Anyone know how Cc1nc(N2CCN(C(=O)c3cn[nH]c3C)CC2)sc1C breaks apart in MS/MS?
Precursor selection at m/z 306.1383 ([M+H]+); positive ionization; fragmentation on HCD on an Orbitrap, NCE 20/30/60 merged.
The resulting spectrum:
strong (>30%): 109.0396 198.1060 306.1386
medium (5-30%): 70.0650 155.0637
weak (<5%): 53.0386 82.0287 129.0481
